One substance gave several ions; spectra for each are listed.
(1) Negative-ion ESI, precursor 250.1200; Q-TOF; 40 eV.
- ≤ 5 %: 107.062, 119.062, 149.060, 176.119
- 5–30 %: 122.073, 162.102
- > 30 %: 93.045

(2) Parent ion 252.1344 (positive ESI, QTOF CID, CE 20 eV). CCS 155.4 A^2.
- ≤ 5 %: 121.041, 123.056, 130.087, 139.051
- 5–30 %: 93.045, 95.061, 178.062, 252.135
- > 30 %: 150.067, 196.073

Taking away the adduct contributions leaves 251.1273 from 250.1200 as [M-H]-, 251.1271 from 252.1344 as [M+H]+.
formula: C12H17N3O3
fragments: from the [M-H]- precursor, 176.119 C10H14N3-; 162.102 C9H12N3-; 122.073 C6H8N3-; 93.045 C5H5N2-
smiles: c1cc(C(=O)N(CC(=O)O)C(C)CC)nc(C)n1
name: 2-[N-(butan-2-yl)-1-(2-methylpyrimidin-4-yl)formamido]acetic acid
